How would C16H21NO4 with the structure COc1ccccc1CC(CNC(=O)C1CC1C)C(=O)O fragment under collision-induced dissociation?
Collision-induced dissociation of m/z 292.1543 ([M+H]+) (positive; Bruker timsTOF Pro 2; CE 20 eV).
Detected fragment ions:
83.050:0.14; 91.055:0.02; 100.077:0.07; 112.077:0.03; 121.066:0.10;
147.081:0.10; 163.076:0.16; 175.076:1.00; 192.103:0.42; 210.113:0.10;
246.149:0.08; 274.144:0.64
Collision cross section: 164.9
